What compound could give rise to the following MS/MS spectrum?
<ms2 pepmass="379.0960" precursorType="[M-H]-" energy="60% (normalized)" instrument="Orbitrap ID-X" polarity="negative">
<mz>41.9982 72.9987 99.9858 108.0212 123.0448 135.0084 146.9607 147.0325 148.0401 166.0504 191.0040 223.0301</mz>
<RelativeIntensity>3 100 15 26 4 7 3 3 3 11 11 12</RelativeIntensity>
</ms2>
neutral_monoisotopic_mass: 380.1042
Formula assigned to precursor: C17H19N2O6S-
Exercise: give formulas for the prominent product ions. 166.0504 C8H8NO3-, 135.0084 C7H3O3-, 108.0212 C6H4O2-, 99.9858 C3H2NOS-, 72.9987 C2H3NS-
Annotation, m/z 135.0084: C7H3O3-
From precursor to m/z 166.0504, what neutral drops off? C9H11NO3S
Which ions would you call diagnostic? 41.9982 = cyanate
What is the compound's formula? C17H20N2O6S
Sum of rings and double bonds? 9
Can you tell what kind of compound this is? Carboxylic acids and derivatives / Amino acids, peptides, and analogues
NPClassifier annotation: Amino acids and Peptides / β-lactams
Moieties: carboxylic acid; amide; lactam; methoxy; thioether; benzene ring
Proposed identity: methicillin
Canonical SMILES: COc1cccc(OC)c1C(=O)NC1C(=O)N2C1SC(C)(C)C2C(=O)O
